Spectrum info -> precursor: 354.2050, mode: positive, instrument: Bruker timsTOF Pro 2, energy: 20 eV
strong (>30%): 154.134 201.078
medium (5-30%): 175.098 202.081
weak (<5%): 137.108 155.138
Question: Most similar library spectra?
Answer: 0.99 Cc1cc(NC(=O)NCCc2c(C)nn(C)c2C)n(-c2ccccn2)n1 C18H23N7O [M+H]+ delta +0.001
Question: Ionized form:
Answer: [M+Na]+
Question: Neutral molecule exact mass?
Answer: 331.2172
Question: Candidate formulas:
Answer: C10H27F2N7O3 (+4.3 ppm), C18H26FN5 (-4.4 ppm), C15H30ClN5O (+5.7 ppm); 13 CHNOPSFCl formulas within 10 ppm
Question: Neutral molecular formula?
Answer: C18H26FN5
Question: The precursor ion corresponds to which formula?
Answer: C18H26FN5Na+
Question: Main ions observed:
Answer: 201.078 C10H11FN2Na+; 154.134 C8H16N3+; 137.108 C8H13N2+
Question: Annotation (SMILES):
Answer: CC(CNC(c1ccc(F)cc1)c1ncc[nH]1)N1CCN(C)CC1
